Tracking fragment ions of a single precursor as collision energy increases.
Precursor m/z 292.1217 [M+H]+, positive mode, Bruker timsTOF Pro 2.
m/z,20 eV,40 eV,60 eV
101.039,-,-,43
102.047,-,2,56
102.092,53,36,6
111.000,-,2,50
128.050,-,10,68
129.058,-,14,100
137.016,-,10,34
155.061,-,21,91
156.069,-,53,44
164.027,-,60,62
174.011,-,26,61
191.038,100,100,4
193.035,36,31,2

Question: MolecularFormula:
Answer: C15H18ClN3O
Question: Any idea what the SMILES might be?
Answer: Clc1ccc(-c2n[nH]cc2CNCC2CCCO2)cc1
Question: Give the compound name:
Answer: {[3-(4-chlorophenyl)-1H-pyrazol-4-yl]methyl}[(oxolan-2-yl)methyl]amine
